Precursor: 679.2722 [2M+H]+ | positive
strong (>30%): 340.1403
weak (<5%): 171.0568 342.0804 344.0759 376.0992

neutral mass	339.1331
formula	C17H17N5O3
fragments	340.1403 C17H18N5O3+
smiles	Cc1nnc(C2CN(C(=O)c3c[nH]nc3-c3ccccc3)CCO2)o1
instrument	Bruker timsTOF Pro 2
collision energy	20 eV
ccs	235.1
